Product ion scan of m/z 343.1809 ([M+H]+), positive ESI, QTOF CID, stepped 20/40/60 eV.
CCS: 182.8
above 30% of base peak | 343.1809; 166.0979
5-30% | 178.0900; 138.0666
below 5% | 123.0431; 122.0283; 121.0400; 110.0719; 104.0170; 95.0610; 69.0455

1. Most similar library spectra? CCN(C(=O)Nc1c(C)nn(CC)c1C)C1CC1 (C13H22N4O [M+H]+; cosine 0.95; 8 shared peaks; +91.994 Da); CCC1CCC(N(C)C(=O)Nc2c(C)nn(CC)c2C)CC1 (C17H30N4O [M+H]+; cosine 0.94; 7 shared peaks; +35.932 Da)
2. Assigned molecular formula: C15H26N4O3S
3. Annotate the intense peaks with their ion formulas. 178.0900 C7H16NO2S+, 166.0979 C8H12N3O+, 138.0666 C6H8N3O+, 122.0283 C3H8NO2S+, 95.0610 C5H7N2+
4. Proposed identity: N-(1-ethyl-3,5-dimethyl-1H-pyrazol-4-yl)-7,7-dimethyl-1,1-dioxo-1lambda6,4-thiazepane-4-carboxamide
5. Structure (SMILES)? CCn1nc(C)c(NC(=O)N2CCC(C)(C)S(=O)(=O)CC2)c1C
